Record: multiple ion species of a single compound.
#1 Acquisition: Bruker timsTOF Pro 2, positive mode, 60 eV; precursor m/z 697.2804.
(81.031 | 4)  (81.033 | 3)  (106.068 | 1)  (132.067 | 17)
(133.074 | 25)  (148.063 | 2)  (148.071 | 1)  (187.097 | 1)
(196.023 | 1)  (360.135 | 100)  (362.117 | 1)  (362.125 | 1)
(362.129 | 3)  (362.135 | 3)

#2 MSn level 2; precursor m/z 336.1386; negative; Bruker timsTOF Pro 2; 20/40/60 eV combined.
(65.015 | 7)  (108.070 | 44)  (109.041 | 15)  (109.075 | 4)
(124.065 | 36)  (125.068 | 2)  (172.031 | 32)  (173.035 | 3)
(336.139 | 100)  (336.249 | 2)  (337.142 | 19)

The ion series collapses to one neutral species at 337.1456 from 697.2804 as [2M+Na]+, 337.1459 from 336.1386 as [M-H]-.
- What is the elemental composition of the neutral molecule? C16H23N3O3S
- Assign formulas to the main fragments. from the [M-H]- precursor, 172.031 C6H8N2O2S-, 108.070 C6H8N2-, 65.015 C3HN2-
- Please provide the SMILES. n1c(S(=O)(=O)N(CC(O)CC)c2ccccc2)c[nH]c1C(C)C
